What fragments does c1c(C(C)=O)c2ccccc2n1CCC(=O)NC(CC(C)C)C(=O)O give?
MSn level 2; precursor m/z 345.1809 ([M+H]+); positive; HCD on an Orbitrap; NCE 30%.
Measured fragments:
Ion m/z        abundance [%]  label
--------------------------------------------
86.0963        77             C5H12N+
130.0651       67             C9H8N+
132.1018       22             C6H14NO2+
172.0756       99             C11H10NO+
214.0862       6              C13H12NO2+
257.1645       100            C16H21N2O+
299.1754       5              C18H23N2O2+
303.1700       41             C17H23N2O3+
